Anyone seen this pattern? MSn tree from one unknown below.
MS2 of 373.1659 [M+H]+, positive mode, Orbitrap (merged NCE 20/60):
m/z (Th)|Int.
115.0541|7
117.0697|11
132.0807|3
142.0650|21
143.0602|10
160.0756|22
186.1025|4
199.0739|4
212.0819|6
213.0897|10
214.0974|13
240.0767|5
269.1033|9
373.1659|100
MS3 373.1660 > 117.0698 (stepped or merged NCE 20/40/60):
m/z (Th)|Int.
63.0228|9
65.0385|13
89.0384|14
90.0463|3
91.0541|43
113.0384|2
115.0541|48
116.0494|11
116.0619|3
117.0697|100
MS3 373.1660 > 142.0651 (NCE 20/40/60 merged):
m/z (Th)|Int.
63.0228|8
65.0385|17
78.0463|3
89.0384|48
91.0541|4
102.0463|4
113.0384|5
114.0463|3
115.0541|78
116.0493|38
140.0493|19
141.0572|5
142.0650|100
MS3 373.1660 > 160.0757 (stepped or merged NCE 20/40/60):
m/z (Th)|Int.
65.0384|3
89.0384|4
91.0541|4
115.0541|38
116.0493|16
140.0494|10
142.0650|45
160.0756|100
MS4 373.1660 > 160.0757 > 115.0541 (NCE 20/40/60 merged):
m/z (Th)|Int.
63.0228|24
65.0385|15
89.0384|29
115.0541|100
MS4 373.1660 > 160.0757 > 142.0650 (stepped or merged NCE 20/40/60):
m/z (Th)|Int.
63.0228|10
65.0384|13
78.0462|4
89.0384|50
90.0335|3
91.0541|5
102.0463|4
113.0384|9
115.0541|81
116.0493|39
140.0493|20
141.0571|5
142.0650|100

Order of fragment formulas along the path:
C22H21N4O2+ -(C13H12N4O2)-> C9H9+
C22H21N4O2+ -(C12H13N3O2)-> C10H8N+
C22H21N4O2+ -(C12H11N3O)-> C10H10NO+ -(CH3NO)-> C9H7+
C22H21N4O2+ -(C12H11N3O)-> C10H10NO+ -(H2O)-> C10H8N+
Q: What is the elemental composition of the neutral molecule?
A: C22H20N4O2
Q: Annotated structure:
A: Cc1ccc2nc3c(cc(C(=O)N4CCc5ccccc5C4)n3C)c(=O)n2c1
